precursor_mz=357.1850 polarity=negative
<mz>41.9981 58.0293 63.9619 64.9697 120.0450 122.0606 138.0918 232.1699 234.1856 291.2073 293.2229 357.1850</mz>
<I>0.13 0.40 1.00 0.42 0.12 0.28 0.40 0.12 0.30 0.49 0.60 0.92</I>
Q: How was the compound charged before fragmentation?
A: [M-H]-
Q: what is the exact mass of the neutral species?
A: 358.1926
Q: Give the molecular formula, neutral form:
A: C17H30N2O4S
Q: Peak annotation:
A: 293.2229 C17H29N2O2-; 291.2073 C17H27N2O2-; 63.9619 O2S-
Q: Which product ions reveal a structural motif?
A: 41.9981 = cyanate
Q: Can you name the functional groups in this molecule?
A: amide, sulfone
Q: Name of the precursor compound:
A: 2-acetyl-5,5-dioxo-N-(2,4,4-trimethylpentan-2-yl)-5lambda6-thia-2-azaspiro[3.4]octane-8-carboxamide
Q: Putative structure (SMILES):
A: CC(=O)N1CC2(C1)C(C(=O)NC(C)(C)CC(C)(C)C)CCS2(=O)=O
Q: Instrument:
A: Orbitrap ID-X
Q: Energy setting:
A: NCE 20/30/60 merged
